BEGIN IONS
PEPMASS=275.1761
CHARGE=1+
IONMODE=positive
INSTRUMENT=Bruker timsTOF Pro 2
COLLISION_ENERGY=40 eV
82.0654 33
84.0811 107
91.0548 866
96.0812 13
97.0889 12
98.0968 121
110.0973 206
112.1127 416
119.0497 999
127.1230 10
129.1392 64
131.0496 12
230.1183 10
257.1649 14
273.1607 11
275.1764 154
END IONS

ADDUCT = [M+H]+
NEUTRAL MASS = 274.1681
PRECURSOR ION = C16H23N2O2+
FRAGMENTS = 129.1392 C7H17N2+; 119.0497 C8H7O+; 112.1127 C7H14N+; 110.0973 C7H12N+; 98.0968 C6H12N+; 91.0548 C7H7+; 84.0811 C5H10N+; 82.0654 C5H8N+
DIAGNOSTIC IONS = 91.0548 = benzyl/tropylium
FORMULA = C16H22N2O2
RDBE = 7
GROUPS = amide; tertiary amine; benzene ring; pyrrolidine
SMILES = CCN1CCC(CNC(=O)C2COc3ccccc32)C1
